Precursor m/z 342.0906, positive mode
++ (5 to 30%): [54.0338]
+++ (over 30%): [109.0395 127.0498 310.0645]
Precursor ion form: [M+H]+. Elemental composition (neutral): C17H15N3O3S. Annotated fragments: 310.0645 C16H12N3O2S+; 109.0395 C5H5N2O+. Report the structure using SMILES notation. n1c(C(=O)Nc2cc(-c3ccccc3)sc2C(=O)OC)ccn1C. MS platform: Orbitrap ID-X, MSn scans merged into one pseudo-MS2. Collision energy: stepped or merged NCE 20/30/40/60.
